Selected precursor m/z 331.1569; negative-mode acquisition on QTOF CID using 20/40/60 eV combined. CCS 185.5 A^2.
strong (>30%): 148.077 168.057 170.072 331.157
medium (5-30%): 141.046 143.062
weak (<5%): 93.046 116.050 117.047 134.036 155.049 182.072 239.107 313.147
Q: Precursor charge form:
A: [M-H]-
Q: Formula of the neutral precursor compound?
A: C20H20N4O
Q: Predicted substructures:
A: amide; benzene ring; pyridine; imidazole
Q: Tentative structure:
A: Cc1cc(C)cc(C(=O)N2CCc3nc[nH]c3C2c2cccnc2)c1
Q: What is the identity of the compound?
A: 3-[5-(3,5-dimethylbenzoyl)-3H,4H,5H,6H,7H-imidazo[4,5-c]pyridin-4-yl]pyridine
